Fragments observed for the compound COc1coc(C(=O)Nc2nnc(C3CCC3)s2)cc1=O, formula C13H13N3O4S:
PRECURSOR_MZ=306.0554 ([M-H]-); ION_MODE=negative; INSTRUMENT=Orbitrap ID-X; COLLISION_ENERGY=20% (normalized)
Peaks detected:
(125.0245 3) <C6H5O3->;(193.0257 3);(278.0239 20) <C11H8N3O4S->;(306.0551 100) <C13H12N3O4S->
